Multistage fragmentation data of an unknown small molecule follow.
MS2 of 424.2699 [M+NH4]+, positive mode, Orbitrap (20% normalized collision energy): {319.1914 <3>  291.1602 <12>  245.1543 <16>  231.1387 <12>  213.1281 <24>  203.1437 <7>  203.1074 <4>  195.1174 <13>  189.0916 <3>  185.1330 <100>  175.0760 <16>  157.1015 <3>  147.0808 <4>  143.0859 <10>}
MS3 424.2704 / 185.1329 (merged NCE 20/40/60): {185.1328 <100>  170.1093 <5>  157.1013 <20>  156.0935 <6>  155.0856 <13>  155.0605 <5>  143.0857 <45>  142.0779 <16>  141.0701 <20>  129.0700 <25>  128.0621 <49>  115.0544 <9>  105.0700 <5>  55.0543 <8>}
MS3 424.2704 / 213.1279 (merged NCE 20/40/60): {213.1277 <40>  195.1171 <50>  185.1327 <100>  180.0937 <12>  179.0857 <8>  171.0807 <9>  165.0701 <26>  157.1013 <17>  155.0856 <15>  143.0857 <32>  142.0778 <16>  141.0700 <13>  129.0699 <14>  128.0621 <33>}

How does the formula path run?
C23H38NO6+, minus C9H21NO6 gives C14H17+
C23H38NO6+, minus C8H21NO5 gives C15H17O+
Determine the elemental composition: C23H34O6. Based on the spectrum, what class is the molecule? Terpene lactones. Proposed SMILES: C=C1C(=O)OC2CC(C)=C(C(C)CCCOC(C)=O)C(OC(=O)CC(C)CC)C12.
